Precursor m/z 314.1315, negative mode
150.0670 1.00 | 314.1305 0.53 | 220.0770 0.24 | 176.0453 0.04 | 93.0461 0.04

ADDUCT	[M-H]-
FORMULA	C17H18FN3O2
FRAGMENTS	176.0453 C8H6N3O2-; 150.0670 C7H8N3O-; 93.0461 C5H5N2-
SMILES	c1(F)ccc(C(CC)C(=O)NCC(=O)Nc2cccnc2)cc1
INSTRUMENT	Bruker timsTOF Pro 2
COLLISION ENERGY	20 eV
CCS	180.2
